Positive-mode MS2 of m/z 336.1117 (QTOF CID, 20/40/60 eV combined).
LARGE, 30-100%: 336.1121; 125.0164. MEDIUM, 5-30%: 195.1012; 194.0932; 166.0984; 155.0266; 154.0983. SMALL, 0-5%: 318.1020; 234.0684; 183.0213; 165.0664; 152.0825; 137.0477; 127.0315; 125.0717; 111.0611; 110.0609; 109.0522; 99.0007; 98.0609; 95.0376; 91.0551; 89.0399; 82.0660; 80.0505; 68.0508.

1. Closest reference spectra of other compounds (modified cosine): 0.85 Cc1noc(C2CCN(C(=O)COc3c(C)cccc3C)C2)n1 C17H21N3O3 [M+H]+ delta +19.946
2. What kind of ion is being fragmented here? [M+H]+
3. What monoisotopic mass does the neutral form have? 335.1037
4. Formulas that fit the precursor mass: C10H22FNO8S (-1.8 ppm), C16H18ClN3O3 (+2.3 ppm), C9H15ClFN9O2 (+6.9 ppm), C12H14FN9S (-9.7 ppm); 74 CHNOPSFCl formulas within 10 ppm
5. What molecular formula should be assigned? C16H18ClN3O3
6. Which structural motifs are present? amide, benzene ring, pyrrolidine, aryl chloride
7. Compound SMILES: Cc1noc(C2CCN(C(=O)COc3cccc(Cl)c3C)C2)n1
